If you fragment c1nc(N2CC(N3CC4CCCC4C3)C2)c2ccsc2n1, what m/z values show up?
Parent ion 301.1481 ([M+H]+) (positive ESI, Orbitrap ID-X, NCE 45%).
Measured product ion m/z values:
{"data": [[192.0591,100,"C9H10N3S+"],[190.0435,71,"C9H8N3S+"],[150.1277,70,"C10H16N+"],[124.1121,67,"C8H14N+"],[136.1121,39,"C9H14N+"],[164.0278,18,"C7H6N3S+"],[178.0435,15,"C8H8N3S+"],[301.1485,8,"C16H21N4S+"],[56.0495,7,"C3H6N+"],[81.0698,6,"C6H9+"],[135.0012,5,"C6H3N2S+"],[95.0855,4,"C7H11+"],[58.0651,4,"C3H8N+"],[112.1121,3,"C7H14N+"],[176.0280,3,"C8H6N3S+"],[138.1279,3,"C9H16N+"],[93.0699,3,"C7H9+"],[165.1388,2,"C10H17N2+"],[151.0325,2]]}
